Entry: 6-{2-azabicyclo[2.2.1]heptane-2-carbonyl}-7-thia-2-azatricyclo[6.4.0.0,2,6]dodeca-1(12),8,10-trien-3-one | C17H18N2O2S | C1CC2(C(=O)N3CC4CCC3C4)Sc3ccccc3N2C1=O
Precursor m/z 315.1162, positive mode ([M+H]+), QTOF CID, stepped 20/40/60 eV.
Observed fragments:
190.0328 100 C10H8NOS+
162.0378 31 C9H8NS+
148.0221 28 C8H6NS+
126.0919 11 C7H12NO+
315.1167 11 C17H19N2O2S+
109.0110 10 C6H5S+
192.0297 6
81.0698 4 C6H9+
Ion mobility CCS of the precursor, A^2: 168.2
